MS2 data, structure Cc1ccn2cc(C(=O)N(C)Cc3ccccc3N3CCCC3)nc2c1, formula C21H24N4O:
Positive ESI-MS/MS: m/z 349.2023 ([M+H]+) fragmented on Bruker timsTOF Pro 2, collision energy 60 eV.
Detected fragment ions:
160.1129 100 C11H14N+
118.0661 55 C8H8N+
91.0553 41 C7H7+
158.0972 18 C11H12N+
117.0583 15 C8H7N+
159.0559 7 C9H7N2O+
130.0659 7 C9H8N+
144.0815 6 C10H10N+
143.0738 6 C10H9N+
132.0828 4 C9H10N+
145.0886 4 C10H11N+
Collision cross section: 186.9
